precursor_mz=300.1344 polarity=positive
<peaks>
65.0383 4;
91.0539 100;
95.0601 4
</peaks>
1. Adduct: [M+H]+
2. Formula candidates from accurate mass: C16H17N3O3 (+0.4 ppm), C11H20F3N3OS (-2.7 ppm), C11H17F4N3O2 (+4.8 ppm); 16 CHNOPSFCl formulas within 5 ppm
3. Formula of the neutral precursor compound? C16H17N3O3
4. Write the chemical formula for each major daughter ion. 95.0601 C5H7N2+; 91.0539 C7H7+
5. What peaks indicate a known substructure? 91.0539 = benzyl/tropylium
6. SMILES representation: c1(C)cc(C(=O)N(CCC(=O)O)Cc2ccccc2)ncn1
7. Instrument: Orbitrap ID-X
8. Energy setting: NCE 60
